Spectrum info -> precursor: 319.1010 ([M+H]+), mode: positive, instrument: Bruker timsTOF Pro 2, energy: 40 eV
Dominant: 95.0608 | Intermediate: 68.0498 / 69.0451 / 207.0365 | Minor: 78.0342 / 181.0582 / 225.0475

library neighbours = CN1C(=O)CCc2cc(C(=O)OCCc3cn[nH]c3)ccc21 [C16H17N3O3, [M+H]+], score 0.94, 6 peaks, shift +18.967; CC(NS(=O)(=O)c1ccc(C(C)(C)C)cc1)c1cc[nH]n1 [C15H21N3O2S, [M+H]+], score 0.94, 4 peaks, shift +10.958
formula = C15H12F2N4O2
fragments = 207.0365 C10H5F2N2O+, 95.0608 C5H7N2+, 69.0451 C3H5N2+
smiles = O=C(OCCc1cn[nH]c1)c1c[nH]nc1-c1c(F)cccc1F
